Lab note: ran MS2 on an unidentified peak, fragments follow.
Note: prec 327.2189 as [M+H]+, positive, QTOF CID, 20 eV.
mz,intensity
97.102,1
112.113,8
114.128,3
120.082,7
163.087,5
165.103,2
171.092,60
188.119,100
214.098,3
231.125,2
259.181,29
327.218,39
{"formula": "C19H26N4O", "smiles": "CC1(C)CCCC1NC(=O)NCc1cccc(Cn2cccn2)c1"}
